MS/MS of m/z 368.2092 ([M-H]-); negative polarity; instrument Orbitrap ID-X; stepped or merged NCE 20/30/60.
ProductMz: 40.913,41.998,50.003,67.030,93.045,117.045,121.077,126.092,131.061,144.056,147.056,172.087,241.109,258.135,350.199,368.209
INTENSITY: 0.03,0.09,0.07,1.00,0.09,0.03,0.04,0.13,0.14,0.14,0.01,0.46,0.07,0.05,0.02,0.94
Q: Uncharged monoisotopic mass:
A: 369.2165
Q: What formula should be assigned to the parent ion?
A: C20H26N5O2-
Q: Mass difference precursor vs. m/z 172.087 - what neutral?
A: C10H16N2O2
Q: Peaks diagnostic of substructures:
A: 41.998 = cyanate
Q: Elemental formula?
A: C20H27N5O2
Q: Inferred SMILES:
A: CC(CC(=O)NCc1cccnc1-n1ccnc1)NC(=O)C1CCCCC1
